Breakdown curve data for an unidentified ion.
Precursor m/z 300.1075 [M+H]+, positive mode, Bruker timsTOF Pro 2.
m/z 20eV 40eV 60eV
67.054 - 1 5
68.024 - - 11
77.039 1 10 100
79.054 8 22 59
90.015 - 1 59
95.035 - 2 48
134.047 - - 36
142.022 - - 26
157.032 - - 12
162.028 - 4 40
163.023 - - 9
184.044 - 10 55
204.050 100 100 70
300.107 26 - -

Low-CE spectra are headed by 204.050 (C6H5F3N5+); high-CE spectra are headed by 77.039 (C6H5+).
{"fragments": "204.050 C6H5F3N5+, 134.047 C5H4N5+, 79.054 C6H7+, 77.039 C6H5+", "formula": "C12H12F3N5O", "name": "[(1R,4S)-4-{[5-(trifluoromethyl)-[1,2,4]triazolo[1,5-a]pyrimidin-7-yl]amino}cyclopent-2-en-1-yl]methanol", "smiles": "OCC1C=CC(Nc2cc(C(F)(F)F)nc3ncnn23)C1"}
